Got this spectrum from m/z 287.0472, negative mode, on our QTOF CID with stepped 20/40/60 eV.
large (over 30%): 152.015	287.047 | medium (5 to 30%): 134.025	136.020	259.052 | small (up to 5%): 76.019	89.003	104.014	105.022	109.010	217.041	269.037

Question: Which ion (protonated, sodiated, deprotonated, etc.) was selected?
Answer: [M-H]-
Question: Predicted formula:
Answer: C14H9FN2O4
Question: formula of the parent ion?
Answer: C14H8FN2O4-
Question: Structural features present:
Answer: amide; phenol; benzene ring; furan; aryl fluoride
Question: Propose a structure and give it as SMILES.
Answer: O=C(Nc1cc(F)ccc1O)c1ncoc1-c1ccco1
Question: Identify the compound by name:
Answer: N-(5-fluoro-2-hydroxyphenyl)-5-(furan-2-yl)-1,3-oxazole-4-carboxamide
